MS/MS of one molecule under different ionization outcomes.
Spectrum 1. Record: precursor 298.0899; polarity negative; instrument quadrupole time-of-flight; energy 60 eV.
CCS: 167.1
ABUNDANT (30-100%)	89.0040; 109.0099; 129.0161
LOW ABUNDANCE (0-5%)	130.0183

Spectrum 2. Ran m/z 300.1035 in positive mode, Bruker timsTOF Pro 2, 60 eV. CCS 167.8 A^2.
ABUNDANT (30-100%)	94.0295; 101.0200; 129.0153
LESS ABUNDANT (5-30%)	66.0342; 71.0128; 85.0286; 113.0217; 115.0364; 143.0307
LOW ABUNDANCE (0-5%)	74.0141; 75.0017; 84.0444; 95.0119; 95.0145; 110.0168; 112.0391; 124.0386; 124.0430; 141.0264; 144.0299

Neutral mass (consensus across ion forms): 299.0972 from 298.0899 as [M-H]-, 299.0962 from 300.1035 as [M+H]+
FORMULA	C14H15F2NO4
FRAGMENTS	from the [M+H]+ precursor, 143.0307 C7H5F2O+, 129.0153 C6H3F2O+, 113.0217 C5H5O3+, 101.0200 C5H3F2+, 85.0286 C4H5O2+
SMILES	CC(COc1ccc(F)cc1F)NC(=O)C1CC1C(=O)O
